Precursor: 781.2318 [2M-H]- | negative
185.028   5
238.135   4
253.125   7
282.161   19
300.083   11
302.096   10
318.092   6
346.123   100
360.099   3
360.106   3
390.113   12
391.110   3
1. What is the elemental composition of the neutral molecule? C18H21N3O5S
2. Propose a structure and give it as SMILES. CCOc1ccc(S(=O)(=O)N2CC=C(c3ccnn3C)CC2)cc1C(=O)O
3. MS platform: Bruker timsTOF Pro 2
4. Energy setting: 40 eV
5. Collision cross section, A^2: 265.1
